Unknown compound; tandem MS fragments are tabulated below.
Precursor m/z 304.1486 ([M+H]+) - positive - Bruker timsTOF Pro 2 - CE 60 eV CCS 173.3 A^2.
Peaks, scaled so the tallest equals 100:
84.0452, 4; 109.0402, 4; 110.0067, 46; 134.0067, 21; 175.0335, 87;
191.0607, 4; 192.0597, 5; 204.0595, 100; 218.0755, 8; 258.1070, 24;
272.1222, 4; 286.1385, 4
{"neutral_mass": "303.1405", "formula": "C16H21N3OS", "groups": "alcohol, piperidine, thiophene, pyrimidine", "name": "4-ethyl-1-[6-methyl-2-(thiophen-2-yl)pyrimidin-4-yl]piperidin-4-ol", "smiles": "CCC1(O)CCN(c2cc(C)nc(-c3cccs3)n2)CC1"}
